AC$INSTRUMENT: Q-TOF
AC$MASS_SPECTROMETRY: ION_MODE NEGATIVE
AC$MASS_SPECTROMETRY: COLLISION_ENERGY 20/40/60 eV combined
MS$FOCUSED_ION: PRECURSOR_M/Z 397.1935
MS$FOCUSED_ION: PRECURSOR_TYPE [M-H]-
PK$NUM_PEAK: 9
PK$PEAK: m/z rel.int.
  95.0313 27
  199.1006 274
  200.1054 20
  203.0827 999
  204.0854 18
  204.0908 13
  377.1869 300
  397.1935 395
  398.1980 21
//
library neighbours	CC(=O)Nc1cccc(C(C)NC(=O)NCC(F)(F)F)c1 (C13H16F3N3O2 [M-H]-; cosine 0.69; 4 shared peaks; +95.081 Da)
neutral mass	398.2006
formula	C23H27FN2O3
precursor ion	C23H26FN2O3-
fragments	377.1869 C23H25N2O3-; 203.0827 C11H11N2O2-; 199.1006 C13H13NO-
smiles	O=C(NC(c1ccccc1F)C1CCCC1)C1CCN(C(=O)c2ccco2)CC1
